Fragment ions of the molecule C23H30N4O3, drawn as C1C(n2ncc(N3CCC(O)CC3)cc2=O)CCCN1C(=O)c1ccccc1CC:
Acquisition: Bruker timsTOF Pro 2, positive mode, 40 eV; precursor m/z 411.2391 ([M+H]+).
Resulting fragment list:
133.0654=100 C9H9O+
411.2408=11 C23H31N4O3+
105.0704=7 C8H9+
196.1090=5 C9H14N3O2+
216.1390=5 C14H18NO+
